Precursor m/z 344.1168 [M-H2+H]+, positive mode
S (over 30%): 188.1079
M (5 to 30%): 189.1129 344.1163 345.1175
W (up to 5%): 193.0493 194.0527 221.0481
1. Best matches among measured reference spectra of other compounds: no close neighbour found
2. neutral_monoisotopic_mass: 345.1244
3. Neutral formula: C18H20ClN3O2
4. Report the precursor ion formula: C18H19ClN3O2+
5. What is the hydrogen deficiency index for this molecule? 10
6. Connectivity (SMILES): COc1ccccc1N1CCC(CNC(=O)c2ccncc2Cl)C1
7. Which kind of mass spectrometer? Bruker timsTOF Pro 2
8. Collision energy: 20 eV
9. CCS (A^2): 177.8
